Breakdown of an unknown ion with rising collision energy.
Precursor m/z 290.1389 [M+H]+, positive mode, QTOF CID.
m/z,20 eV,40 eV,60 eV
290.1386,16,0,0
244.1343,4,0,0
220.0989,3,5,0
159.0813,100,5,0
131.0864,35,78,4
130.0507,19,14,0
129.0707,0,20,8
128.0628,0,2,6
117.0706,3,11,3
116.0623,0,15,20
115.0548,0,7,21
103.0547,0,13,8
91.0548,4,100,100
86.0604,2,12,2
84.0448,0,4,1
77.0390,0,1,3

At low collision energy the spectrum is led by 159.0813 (C11H11O+); at high energy, 91.0548 (C7H7+) takes over.
Formula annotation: C16H19NO4. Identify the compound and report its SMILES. O=C(O)C1CN(C(=O)C2(Cc3ccccc3)CC2)CCO1.
